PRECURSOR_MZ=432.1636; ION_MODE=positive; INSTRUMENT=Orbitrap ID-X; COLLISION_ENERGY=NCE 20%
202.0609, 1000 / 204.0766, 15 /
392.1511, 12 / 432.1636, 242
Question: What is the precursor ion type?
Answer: [M+H]+
Question: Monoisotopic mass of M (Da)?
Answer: 431.1569
Question: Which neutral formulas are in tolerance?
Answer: C11H27ClN9O5P (+0.5 ppm), C21H20F3N5O2 (-1.4 ppm), C15H30NO11P (+1.6 ppm), C20H26N5O2PS (+4.3 ppm); 85 CHNOPSFCl formulas within 5 ppm
Question: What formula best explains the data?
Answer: C21H20F3N5O2
Question: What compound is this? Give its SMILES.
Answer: Cn1cc(-n2cc(C(=O)N3CCN(c4cccc(C(F)(F)F)c4)CC3)ccc2=O)cn1
